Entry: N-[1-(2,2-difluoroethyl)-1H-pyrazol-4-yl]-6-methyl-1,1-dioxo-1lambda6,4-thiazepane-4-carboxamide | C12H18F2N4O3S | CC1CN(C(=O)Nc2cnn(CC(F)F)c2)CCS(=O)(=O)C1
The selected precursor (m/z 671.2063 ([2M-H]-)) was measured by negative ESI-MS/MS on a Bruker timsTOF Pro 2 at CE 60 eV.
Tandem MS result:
moderate [5–30 %]: 64.9707, 98.0981, 108.0211
major [> 30 %]: 162.0582
Ion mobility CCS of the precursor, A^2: 241.5
